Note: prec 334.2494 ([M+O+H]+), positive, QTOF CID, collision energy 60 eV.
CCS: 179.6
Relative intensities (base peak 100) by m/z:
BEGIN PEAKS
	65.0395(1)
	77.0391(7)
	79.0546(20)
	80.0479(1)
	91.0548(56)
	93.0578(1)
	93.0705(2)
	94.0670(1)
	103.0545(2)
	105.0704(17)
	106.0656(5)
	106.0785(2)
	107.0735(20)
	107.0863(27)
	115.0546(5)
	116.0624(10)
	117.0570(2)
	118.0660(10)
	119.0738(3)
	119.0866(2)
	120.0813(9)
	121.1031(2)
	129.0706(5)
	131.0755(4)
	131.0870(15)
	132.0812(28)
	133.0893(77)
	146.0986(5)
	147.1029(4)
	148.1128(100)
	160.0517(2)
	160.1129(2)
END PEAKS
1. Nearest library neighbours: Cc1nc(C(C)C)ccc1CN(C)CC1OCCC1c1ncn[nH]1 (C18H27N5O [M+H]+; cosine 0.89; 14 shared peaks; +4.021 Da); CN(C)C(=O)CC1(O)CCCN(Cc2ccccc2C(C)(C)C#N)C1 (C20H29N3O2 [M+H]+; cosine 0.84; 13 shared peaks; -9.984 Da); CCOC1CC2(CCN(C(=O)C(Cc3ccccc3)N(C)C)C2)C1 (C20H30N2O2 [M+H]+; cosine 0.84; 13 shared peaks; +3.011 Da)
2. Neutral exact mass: 317.2467
3. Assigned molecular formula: C19H31N3O
4. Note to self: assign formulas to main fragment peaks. 148.1128 C10H14N+, 133.0893 C9H11N+, 132.0812 C9H10N+, 107.0863 C8H11+, 107.0735 C7H9N+, 105.0704 C8H9+, 91.0548 C7H7+, 79.0546 C6H7+
5. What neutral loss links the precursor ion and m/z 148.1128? C9H18N2O2
6. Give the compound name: 1-[(1S,2R)-2-({[2-methyl-6-(propan-2-yl)pyridin-3-yl]methyl}amino)cyclopentyl]pyrrolidin-3-ol
7. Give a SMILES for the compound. Cc1nc(C(C)C)ccc1CNC1CCCC1N1CCC(O)C1
